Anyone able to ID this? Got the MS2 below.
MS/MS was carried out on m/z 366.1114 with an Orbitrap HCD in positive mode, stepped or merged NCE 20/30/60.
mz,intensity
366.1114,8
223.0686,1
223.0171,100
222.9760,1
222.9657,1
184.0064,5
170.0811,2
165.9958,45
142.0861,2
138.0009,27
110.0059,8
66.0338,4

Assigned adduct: [M+H]+. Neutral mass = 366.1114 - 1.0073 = 365.1041 Da.
A 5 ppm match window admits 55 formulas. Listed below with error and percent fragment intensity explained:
C14H21F2N3O2S2 -0.6 ppm, 99%
C16H19N3O5S -1.1 ppm, 99%
C10H18F3N3O8 -1.3 ppm, 76%
C10H20N7O4PS +1.7 ppm, 99%
C15H25FNO2PS2 -2.0 ppm, 96%
Rather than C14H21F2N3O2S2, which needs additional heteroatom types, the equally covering C16H19N3O5S is selected (-1.1 ppm, RDBE 9).
Sub-formulas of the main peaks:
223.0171 C9H7N2O3S+, loss of C7H13NO2
165.9958 C7H4NO2S+, loss of C9H16N2O3
66.0338 C4H4N+, loss of C12H16N2O5S
Taken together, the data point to methyl 1-(1,3-dimethyl-2,4-dioxo-1,2,3,4-tetrahydrothieno[2,3-d]pyrimidine-6-carbonyl)piperidine-4-carboxylate (C16H19N3O5S; COC(=O)C1CCN(C(=O)c2cc3c(=O)n(C)c(=O)n(C)c3s2)CC1).
